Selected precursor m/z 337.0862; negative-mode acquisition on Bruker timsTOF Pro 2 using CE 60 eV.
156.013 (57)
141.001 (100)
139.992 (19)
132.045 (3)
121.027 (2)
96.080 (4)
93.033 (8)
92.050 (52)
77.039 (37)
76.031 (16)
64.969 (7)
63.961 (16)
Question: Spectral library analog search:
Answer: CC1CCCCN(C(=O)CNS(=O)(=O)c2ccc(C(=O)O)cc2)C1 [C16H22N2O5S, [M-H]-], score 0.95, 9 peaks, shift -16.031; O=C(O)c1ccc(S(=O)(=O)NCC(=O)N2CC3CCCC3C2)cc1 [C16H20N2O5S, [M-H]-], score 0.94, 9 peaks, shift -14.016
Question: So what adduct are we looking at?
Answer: [M-H]-
Question: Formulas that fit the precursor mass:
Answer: C15H18N2O5S (-0.5 ppm), C21H16F2S (-1.8 ppm), C16H19O6P (+4.6 ppm); 96 CHNOPSFCl formulas within 10 ppm
Question: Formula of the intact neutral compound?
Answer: C15H18N2O5S
Question: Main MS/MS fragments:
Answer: 156.013 C6H6NO2S-, 141.001 C6H5O2S-, 92.050 C6H6N-
Question: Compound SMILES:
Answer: C1C2CCN(C(=O)CNS(=O)(=O)c3ccc(C(=O)O)cc3)CC12
Question: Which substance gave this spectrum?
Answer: 4-[(2-{3-azabicyclo[4.1.0]heptan-3-yl}-2-oxoethyl)sulfamoyl]benzoic acid
